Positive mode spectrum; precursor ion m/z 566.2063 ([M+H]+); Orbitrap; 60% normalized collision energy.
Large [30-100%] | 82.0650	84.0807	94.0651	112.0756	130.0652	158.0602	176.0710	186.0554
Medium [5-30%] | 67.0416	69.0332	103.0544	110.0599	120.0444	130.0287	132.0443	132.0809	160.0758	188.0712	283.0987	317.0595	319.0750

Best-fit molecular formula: C31H28ClN7O2. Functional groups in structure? amide; tertiary amine; aniline nitrogen; benzene ring; indole; pyrimidine; aryl chloride. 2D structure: CN(C)CC=CC(=O)Nc1cccc(C(=O)Nc2cccc(Nc3ncc(Cl)c(-c4c[nH]c5ccccc45)n3)c2)c1. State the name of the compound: THZ2.
